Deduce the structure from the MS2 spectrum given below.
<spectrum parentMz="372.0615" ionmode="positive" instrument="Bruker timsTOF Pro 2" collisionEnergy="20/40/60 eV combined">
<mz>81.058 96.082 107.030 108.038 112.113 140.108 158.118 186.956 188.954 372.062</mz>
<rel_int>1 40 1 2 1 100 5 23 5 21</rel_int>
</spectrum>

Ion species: [M+H]+
What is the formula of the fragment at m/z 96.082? C6H10N+
Identify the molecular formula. C16H19BrFNO3
Which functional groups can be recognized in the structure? carboxylic acid, amide, benzene ring, piperidine, aryl fluoride, aryl bromide
Assigned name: 3-{1-[2-(3-bromo-4-fluorophenyl)acetyl]piperidin-3-yl}propanoic acid
SMILES: C(=O)(O)CCC1CCCN(C(=O)Cc2ccc(F)c(Br)c2)C1
